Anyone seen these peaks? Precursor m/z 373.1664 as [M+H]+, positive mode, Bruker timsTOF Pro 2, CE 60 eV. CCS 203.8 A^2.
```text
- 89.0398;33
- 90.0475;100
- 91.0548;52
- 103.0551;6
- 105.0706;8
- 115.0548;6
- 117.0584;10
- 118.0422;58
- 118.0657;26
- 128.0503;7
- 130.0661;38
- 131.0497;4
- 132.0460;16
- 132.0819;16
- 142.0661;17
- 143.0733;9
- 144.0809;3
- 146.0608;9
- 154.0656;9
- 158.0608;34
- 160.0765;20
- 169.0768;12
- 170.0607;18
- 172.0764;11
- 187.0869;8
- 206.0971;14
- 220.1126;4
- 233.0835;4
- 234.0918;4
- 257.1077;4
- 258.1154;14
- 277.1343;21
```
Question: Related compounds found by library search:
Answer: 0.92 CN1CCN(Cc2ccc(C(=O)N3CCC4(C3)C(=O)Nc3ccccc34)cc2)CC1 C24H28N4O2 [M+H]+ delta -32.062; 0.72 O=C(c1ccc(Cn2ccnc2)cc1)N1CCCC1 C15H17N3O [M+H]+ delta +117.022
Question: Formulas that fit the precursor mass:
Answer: C22H20N4O2 (+1.3 ppm), C12H21FN10OS (-3.6 ppm), C15H17FN10O (+5.5 ppm), C16H28ClF3N2S (-6.1 ppm); 84 CHNOPSFCl formulas within 10 ppm
Question: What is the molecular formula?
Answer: C22H20N4O2
Question: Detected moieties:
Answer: amide, lactam, benzene ring, pyrrolidine, imidazole
Question: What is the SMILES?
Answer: c1ccc2c(c1)NC(=O)C21CCN(C(=O)c2ccc(Cn3ccnc3)cc2)C1
